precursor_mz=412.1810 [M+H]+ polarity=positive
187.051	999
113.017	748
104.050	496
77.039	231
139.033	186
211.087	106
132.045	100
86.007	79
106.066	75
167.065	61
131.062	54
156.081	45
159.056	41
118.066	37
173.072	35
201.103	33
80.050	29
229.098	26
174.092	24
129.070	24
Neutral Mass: 411.1729
Formula: C21H25N5O2S
Name: 1-phenyl-4-propoxy-N-[1-(1,3-thiazol-2-yl)piperidin-4-yl]-1H-pyrazole-3-carboxamide
Smiles: CCCOc1cn(-c2ccccc2)nc1C(=O)NC1CCN(c2nccs2)CC1
Instrument: Bruker timsTOF Pro 2
Collision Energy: 60 eV
Ccs: 203.6
